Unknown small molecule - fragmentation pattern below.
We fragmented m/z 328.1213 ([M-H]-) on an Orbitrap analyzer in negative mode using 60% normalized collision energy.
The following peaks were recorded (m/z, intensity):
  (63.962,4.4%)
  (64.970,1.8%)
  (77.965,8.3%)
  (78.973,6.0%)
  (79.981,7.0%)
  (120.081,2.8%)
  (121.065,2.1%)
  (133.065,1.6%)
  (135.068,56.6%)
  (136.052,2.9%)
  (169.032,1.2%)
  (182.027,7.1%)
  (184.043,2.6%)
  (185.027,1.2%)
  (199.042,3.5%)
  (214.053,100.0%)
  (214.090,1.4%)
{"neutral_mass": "329.1297", "precursor_ion": "C15H22NO5S-", "formula": "C15H23NO5S", "smiles": "COc1cc(C)c(C)cc1S(=O)(=O)NCC1(O)CCOCC1"}
